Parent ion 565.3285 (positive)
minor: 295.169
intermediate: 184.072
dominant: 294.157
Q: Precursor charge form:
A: [2M+Na]+
Q: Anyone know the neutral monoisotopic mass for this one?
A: 271.1685
Q: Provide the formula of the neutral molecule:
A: C16H21N3O
Q: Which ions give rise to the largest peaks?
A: 294.157 C16H21N3NaO+; 184.072 C10H11NNaO+
Q: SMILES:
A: Cc1ccc(NC(=O)CCn2nc(C)c(C)c2C)cc1
Q: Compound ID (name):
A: N-(4-methylphenyl)-3-(3,4,5-trimethyl-1H-pyrazol-1-yl)propanamide
Q: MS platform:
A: Bruker timsTOF Pro 2
Q: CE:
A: 20/40/60 eV combined
Q: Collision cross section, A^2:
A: 235.2
